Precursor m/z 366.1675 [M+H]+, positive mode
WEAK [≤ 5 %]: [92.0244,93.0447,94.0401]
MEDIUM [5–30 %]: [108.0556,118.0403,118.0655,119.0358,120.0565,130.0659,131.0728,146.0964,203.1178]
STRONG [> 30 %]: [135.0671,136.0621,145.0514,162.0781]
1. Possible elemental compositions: C18H19N7O2 (+0.5 ppm), C15H23ClF3N5 (+2.2 ppm), C15H20FN7O3 (-2.6 ppm), C14H27N3O6S (-5.0 ppm), C11H24N7O5P (+7.0 ppm); 67 CHNOPSFCl formulas within 10 ppm
2. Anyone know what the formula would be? C18H19N7O2
3. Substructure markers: 136.0621 = protonated adenine
4. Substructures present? amide, lactam, benzene ring, imidazole, pyrimidine
5. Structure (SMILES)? C1CN(C)C(=O)c2ccc(NC(=O)C(C)n3cnc4c(N)ncnc43)cc21
6. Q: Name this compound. 2-(6-amino-9H-purin-9-yl)-N-(2-methyl-1-oxo-1,2,3,4-tetrahydroisoquinolin-6-yl)propanamide
7. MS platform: Bruker timsTOF Pro 2
8. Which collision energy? 60 eV
9. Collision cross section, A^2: 192.4
